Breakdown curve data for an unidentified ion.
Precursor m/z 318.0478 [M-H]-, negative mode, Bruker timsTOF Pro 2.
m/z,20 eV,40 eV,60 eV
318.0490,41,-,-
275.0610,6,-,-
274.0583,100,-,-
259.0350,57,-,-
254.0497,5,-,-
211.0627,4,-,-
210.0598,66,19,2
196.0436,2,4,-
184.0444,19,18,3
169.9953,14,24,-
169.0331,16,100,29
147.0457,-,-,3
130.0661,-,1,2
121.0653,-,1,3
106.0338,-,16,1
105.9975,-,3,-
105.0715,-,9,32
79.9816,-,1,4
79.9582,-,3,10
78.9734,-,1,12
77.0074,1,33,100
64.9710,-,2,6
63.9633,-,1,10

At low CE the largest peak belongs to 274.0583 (C11H16NO3S2-); by high CE, 77.0074 (C2H5OS-) is largest.
- Main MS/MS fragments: 274.0583 C11H16NO3S2-; 259.0350 C10H13NO3S2-; 210.0598 C10H12NO2S-; 184.0444 C8H10NO2S-; 169.9953 C3H8NO3S2-; 169.0331 C8H9O2S-; 106.0338 C3H8NOS-; 105.0715 C8H9-
- Formula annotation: C12H17NO5S2
- Structural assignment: Cc1ccc(S(=O)(=O)NCCS(C)=O)c(C)c1C(=O)O
